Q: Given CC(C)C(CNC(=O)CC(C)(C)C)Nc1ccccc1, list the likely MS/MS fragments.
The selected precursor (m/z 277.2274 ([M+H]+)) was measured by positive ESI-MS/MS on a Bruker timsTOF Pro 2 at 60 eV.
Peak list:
69.0700 9 C5H9+
71.0859 7 C5H11+
77.0388 37 C6H5+
78.0467 3 C6H6+
79.0540 15 C6H7+
86.0963 5 C5H12N+
93.0578 4 C6H7N+
94.0660 18 C6H8N+
106.0659 100 C7H8N+
118.0655 3 C8H8N+
120.0810 6 C8H10N+
CCS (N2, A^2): 171.4
